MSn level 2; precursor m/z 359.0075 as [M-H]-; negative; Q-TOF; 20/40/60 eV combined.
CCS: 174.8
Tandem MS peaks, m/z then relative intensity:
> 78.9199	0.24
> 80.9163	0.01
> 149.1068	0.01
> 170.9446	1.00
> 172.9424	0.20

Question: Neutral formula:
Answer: C13H17BrN2O3S
Question: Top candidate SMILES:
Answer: O=C(NCC(O)COc1ccccc1Br)C1CSCN1
